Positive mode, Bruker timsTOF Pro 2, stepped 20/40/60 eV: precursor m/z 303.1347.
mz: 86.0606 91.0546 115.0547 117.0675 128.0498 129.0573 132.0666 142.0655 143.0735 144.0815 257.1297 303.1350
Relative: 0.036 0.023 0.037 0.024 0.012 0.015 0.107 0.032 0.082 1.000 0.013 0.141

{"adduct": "[M+H]+", "neutral_mass": "302.1267", "formula": "C16H18N2O4", "precursor_ion": "C16H19N2O4+", "smiles": "Cc1ccc2c(CC(=O)N3CCOC(C(=O)O)C3)c[nH]c2c1"}
